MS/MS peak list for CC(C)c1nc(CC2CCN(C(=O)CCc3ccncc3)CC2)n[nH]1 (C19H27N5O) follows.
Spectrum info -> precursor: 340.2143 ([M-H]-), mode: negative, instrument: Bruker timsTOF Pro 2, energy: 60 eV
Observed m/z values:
(80.0505,84) [C5H6N-],(108.0566,324) [C5H6N3-],(109.0662,52) [C7H9O-],(123.0801,999) [C8H11O-],(148.0874,73) [C8H10N3-],(162.1041,175) [C9H12N3-],(163.1111,178),(176.1195,35) [C10H14N3-],(178.1336,42) [C10H16N3-],(191.1298,790) [C10H15N4-],(192.1376,75),(207.1613,780) [C11H19N4-]
